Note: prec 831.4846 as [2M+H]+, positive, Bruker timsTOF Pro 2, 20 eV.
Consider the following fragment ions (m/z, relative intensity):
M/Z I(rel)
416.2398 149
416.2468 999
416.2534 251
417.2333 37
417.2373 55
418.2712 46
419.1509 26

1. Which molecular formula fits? C22H30FN5O2
